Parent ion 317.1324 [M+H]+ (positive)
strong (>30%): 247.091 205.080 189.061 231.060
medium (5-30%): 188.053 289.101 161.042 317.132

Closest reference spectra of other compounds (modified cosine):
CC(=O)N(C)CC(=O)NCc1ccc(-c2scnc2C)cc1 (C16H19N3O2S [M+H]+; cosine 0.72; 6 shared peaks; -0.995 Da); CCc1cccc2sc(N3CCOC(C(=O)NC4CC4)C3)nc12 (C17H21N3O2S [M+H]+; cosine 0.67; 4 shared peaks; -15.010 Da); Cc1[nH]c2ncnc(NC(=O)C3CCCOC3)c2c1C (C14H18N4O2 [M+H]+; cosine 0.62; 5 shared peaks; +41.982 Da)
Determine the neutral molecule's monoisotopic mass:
316.1245
Formula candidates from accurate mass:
C17H20N2O2S (+1.8 ppm), C8H21ClN6O5 (-3.4 ppm), C9H25ClN6S2 (-6.1 ppm); 52 CHNOPSFCl formulas within 10 ppm
Identify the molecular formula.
C17H20N2O2S
What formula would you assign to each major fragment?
247.091 C13H15N2OS+; 231.060 C12H11N2OS+; 205.080 C11H13N2S+; 189.061 C11H11NS+; 188.053 C11H10NS+
Structure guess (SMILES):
Cc1ncsc1-c1ccc(CNC(=O)CC2(O)CCC2)cc1
MS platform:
Bruker timsTOF Pro 2
Collision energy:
40 eV
Collision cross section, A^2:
185.9
